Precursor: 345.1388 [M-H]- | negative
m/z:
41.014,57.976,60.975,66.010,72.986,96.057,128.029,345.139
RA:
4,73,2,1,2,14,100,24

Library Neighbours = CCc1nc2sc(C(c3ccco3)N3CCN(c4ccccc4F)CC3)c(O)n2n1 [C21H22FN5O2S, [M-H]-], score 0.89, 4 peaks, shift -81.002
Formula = C17H22N4O2S
Fragments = 128.029 C4H6N3S-
Rdbe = 9
Groups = tertiary amine; piperidine; furan; thiazole
Smiles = CCc1nc2sc(C(c3ccco3)N3CCCC(C)C3)c(O)n2n1
Instrument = Orbitrap ID-X, MSn scans merged into one pseudo-MS2
Collision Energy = merged NCE 20/30/40/60
